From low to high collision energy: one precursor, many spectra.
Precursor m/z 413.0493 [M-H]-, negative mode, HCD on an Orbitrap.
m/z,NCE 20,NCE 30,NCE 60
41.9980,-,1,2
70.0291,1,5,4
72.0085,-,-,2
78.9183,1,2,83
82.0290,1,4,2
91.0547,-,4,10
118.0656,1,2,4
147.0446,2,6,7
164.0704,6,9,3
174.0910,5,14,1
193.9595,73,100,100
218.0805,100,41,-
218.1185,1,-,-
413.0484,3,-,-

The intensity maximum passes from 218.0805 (C12H12NO3-) at low energy to 193.9595 (C8H5BrN-) at high energy.
{"fragments": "218.0805 C12H12NO3-; 193.9595 C8H5BrN-; 174.0910 C11H12NO-; 78.9183 Br-", "formula": "C20H19BrN2O3", "class": "Carboxylic acids and derivatives / Amino acids, peptides, and analogues", "smiles": "O=C(O)C(Cc1ccccc1)NC(=O)CCn1ccc2ccc(Br)cc21"}
